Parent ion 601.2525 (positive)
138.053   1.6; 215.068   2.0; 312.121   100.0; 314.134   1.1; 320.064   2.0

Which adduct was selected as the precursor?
[2M+Na]+
Formula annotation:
C16H19NO4
Assign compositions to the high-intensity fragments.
312.121 C16H19NNaO4+
Compound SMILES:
O=C(O)C1CCCN1C(=O)COc1ccc2c(c1)CCC2
Substance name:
1-[2-(2,3-dihydro-1H-inden-5-yloxy)acetyl]pyrrolidine-2-carboxylic acid
MS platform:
Bruker timsTOF Pro 2
CE:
40 eV
Collision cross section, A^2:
226.5
